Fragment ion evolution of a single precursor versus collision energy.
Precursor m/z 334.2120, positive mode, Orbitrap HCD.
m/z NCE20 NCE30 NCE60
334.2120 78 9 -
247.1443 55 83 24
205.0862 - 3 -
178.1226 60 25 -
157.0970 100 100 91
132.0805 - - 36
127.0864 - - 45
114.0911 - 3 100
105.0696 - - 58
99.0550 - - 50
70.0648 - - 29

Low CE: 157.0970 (C7H13N2O2+) most intense. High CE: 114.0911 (C6H12NO+) most intense.
Adduct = [M+H]+
Fragments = 247.1443 C14H19N2O2+, 178.1226 C11H16NO+, 157.0970 C7H13N2O2+, 132.0805 C9H10N+, 127.0864 C6H11N2O+, 114.0911 C6H12NO+, 105.0696 C8H9+, 99.0550 C4H7N2O+
Formula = C18H27N3O3
Smiles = O=C(NCCN1CCOCC1)N1CCCOC(c2ccccc2)C1
